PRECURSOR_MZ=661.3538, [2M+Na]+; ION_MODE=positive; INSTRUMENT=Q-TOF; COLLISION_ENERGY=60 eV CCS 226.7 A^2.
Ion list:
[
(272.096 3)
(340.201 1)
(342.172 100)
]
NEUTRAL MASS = 319.1817
FORMULA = C15H29NO4S
SMILES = CCCCS(=O)(=O)N1CCC(C(=O)OCC(C)(C)C)CC1
